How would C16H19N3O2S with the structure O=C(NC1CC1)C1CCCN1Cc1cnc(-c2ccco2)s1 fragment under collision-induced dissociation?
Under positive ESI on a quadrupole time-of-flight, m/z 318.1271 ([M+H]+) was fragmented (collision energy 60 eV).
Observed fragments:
Tall (> 30 %): 164.0174 [C8H6NOS+]; 70.9952 | Medium (5–30 %): 120.0451 [C7H6NO+]; 94.0291 [C5H4NO+]; 166.0140 | Short (≤ 5 %): 109.0114; 136.0229 [C7H6NS+]
Collision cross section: 174.4
